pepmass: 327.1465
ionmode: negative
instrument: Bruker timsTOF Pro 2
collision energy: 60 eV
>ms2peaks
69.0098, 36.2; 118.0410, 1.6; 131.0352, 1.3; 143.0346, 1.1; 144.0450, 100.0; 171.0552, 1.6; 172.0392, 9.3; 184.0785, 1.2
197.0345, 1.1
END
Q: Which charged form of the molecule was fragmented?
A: [M-H]-
Q: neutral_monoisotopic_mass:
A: 328.1535
Q: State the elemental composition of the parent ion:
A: C17H19N4O3-
Q: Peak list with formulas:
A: 172.0392 C10H6NO2-; 144.0450 C9H6NO-; 69.0098 C2HN2O-
Q: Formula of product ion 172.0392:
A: C10H6NO2-
Q: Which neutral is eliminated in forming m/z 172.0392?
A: C7H13N3O
Q: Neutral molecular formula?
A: C17H20N4O3
Q: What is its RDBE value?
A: 10
Q: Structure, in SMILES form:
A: COc1ccc2[nH]cc(CC(=O)NC(c3ncon3)C(C)C)c2c1
Q: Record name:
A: 2-(5-methoxy-1H-indol-3-yl)-N-[2-methyl-1-(1,2,4-oxadiazol-3-yl)propyl]acetamide
